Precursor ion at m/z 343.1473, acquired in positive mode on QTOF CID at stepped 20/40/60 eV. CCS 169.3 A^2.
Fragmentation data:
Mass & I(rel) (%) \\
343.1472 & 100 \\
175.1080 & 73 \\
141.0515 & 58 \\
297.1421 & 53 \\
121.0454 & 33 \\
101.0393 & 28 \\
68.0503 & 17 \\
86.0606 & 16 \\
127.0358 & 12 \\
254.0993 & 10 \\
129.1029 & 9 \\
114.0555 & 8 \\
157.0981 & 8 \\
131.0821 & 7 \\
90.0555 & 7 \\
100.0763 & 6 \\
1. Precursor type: [M+H]+
2. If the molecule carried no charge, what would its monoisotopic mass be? 342.1391
3. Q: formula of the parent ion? C16H21F2N2O4+
4. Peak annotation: 297.1421 C15H19F2N2O2+; 254.0993 C13H14F2NO2+; 175.1080 C7H15N2O3+; 141.0515 C8H7F2+; 129.1029 C6H13N2O+; 127.0358 C7H5F2+; 86.0606 C4H8NO+; 68.0503 C4H6N+
5. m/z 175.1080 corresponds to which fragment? C7H15N2O3+
6. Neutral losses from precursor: CH2O2 (formic acid (or H2O + CO)) to 297.1421
7. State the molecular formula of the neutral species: C16H20F2N2O4
8. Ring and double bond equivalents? 7
9. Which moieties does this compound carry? carboxylic acid, amide, alcohol, tertiary amine, benzene ring, pyrrolidine, aryl fluoride
10. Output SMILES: CN(CC(=O)O)C1CN(C(=O)CCc2cc(F)ccc2F)CC1O
